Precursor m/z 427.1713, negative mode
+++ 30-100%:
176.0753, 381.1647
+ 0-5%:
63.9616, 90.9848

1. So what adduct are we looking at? [M+HCOO]-
2. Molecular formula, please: C19H27FN2O3S
3. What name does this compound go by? N-[cyclopropyl(4-fluoro-3-methylphenyl)methyl]-7,7-dimethyl-1,1-dioxo-1lambda6,4-thiazepane-4-carboxamide
4. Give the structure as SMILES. c1(C(NC(=O)N2CCC(C)(C)S(=O)(=O)CC2)C2CC2)ccc(F)c(C)c1
5. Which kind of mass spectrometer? Bruker timsTOF Pro 2
6. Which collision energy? stepped 20/40/60 eV
7. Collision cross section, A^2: 209.7
